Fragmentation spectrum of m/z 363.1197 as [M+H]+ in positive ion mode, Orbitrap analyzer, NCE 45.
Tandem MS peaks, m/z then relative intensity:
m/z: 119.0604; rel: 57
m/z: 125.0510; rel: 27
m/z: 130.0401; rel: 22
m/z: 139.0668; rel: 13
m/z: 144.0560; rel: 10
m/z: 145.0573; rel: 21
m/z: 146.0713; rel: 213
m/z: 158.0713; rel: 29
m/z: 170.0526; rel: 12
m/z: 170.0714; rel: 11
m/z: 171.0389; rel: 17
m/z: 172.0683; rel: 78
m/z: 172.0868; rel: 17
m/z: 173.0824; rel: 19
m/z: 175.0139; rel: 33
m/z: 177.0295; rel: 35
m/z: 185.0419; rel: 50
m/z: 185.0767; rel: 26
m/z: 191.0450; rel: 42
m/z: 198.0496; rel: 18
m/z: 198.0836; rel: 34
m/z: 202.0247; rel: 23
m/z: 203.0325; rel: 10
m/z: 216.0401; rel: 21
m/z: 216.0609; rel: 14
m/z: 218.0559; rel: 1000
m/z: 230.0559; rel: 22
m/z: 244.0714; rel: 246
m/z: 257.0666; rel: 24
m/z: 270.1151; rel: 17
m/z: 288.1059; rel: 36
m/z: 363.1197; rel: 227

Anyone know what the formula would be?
C16H16F2N6S
Best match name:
5-{4-[6-(difluoromethyl)-2-(methylsulfanyl)pyrimidin-4-yl]piperazin-1-yl}pyridine-2-carbonitrile
Enter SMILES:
CSc1nc(C(F)F)cc(N2CCN(c3ccc(C#N)nc3)CC2)n1
